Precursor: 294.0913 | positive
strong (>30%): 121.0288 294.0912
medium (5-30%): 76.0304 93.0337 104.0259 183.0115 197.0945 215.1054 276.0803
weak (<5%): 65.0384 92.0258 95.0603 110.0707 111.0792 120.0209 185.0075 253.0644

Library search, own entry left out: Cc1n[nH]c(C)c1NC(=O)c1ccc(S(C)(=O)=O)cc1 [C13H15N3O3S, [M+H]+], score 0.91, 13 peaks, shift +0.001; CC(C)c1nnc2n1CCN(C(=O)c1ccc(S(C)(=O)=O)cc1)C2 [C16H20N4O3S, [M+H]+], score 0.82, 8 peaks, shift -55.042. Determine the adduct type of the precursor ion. [M+H]+. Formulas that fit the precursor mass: C8H18F3N3OS2 (-1.1 ppm), C13H15N3O3S (+2.1 ppm), C8H16ClN7OS (+5.0 ppm); 42 CHNOPSFCl formulas within 10 ppm. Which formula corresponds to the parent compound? C13H15N3O3S. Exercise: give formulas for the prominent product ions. 215.1054 C12H13N3O+; 183.0115 C8H7O3S+; 104.0259 C5H2N3+. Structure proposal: Cc1nn(C)cc1NC(=O)c1ccc(S(C)(=O)=O)cc1. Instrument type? Bruker timsTOF Pro 2. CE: 20/40/60 eV combined. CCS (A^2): 178.8.
